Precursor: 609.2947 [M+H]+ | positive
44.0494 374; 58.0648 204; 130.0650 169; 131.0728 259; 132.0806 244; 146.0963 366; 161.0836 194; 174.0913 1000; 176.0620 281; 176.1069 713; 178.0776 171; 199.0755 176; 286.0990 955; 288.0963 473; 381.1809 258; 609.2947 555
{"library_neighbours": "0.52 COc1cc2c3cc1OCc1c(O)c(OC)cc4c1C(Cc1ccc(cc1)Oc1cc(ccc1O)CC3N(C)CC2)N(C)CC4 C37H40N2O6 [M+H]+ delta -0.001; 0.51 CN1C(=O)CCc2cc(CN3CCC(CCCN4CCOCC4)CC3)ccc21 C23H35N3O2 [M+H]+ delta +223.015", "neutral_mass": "608.2886", "candidate_formulas": "C19H43Cl2F5N10O2 (+1.1 ppm), C24H44F4N4O7S (+1.2 ppm), C37H40N2O6 (-2.0 ppm), C27H49ClF4N2O2S2 (+2.3 ppm), C19H39F3N10O9 (+3.4 ppm); 264 CHNOPSFCl formulas within 5 ppm", "formula": "C37H40N2O6", "smiles": "COc1cc2c3cc1Oc1c(OC)c(OC)cc4c1C(Cc1ccc(O)c(c1)Oc1ccc(cc1)CC3N(C)CC2)N(C)CC4", "name": "Berbamine", "reported_from": "Stephania cephalantha, Berberis vulgaris, Berberis integerrima and others", "instrument": "Orbitrap ID-X, MSn scans merged into one pseudo-MS2", "collision_energy": "stepped or merged NCE 20/40/45/60"}
